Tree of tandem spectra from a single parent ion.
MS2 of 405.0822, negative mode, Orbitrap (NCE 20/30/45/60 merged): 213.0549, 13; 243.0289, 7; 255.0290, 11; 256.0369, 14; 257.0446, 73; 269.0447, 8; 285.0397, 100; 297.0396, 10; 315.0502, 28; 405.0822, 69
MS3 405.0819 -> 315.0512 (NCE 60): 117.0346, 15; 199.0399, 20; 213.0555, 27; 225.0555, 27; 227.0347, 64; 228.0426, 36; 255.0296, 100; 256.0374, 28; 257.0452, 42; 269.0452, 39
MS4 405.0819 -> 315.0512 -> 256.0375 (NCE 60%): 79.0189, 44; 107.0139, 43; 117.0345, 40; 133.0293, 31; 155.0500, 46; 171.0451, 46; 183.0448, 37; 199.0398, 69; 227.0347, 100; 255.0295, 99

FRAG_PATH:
C19H17O10- -(C3H6O3)-> C16H11O7- -(C2H3O2)-> C14H8O5-
Precursor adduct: [M-H]-
Empirical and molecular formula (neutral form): C19H18O10
Class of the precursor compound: Benzopyrans
How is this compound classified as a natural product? Shikimates and Phenylpropanoids / Xanthones
Structure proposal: O=c1c2cc(O)ccc2oc2cc(O)c(C3OC(CO)C(O)C(O)C3O)c(O)c12
Title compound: Neolancerin
It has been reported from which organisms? Hypericum sampsonii
